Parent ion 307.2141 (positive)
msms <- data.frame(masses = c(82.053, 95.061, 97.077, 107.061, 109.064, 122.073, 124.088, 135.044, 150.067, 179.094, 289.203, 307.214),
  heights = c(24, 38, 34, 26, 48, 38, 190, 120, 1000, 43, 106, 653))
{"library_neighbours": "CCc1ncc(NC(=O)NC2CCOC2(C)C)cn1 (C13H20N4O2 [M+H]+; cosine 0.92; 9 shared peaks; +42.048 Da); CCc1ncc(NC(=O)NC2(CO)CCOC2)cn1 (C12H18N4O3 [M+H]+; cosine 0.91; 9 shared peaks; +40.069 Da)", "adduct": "[M+H]+", "formula": "C16H26N4O2", "fragments": "289.203 C16H25N4O+; 150.067 C7H8N3O+; 124.088 C6H10N3+", "smiles": "CCc1ncc(NC(=O)NCC2CC(C)(C)OC2(C)C)cn1", "instrument": "Bruker timsTOF Pro 2", "collision_energy": "stepped 20/40/60 eV", "ccs": "187.9"}
